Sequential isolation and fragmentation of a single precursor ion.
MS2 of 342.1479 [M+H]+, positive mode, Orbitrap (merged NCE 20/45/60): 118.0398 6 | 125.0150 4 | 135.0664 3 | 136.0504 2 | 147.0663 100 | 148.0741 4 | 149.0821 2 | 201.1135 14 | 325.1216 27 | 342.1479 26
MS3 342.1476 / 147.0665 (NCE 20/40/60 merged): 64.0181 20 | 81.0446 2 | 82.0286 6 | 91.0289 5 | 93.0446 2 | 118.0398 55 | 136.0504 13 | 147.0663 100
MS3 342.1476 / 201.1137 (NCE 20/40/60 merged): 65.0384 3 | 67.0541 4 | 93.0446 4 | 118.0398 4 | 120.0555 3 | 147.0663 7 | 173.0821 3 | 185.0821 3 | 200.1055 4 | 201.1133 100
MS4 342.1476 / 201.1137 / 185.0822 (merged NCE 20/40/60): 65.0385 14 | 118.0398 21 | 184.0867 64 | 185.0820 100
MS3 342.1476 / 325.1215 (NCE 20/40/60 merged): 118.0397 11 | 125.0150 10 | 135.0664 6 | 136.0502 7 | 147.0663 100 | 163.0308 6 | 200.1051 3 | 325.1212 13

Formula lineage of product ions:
C18H21ClN5+, minus C11H14ClN gives C7H7N4+
C18H21ClN5+, minus C7H8ClN gives C11H13N4+, minus CH4 gives C10H9N4+
C18H21ClN5+, minus H3N gives C18H18ClN4+
formula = C18H20ClN5
class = Piperidines / Benzylpiperidines
smiles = NC1(Cc2ccc(Cl)cc2)CCN(c2ncnc3[nH]ccc23)CC1
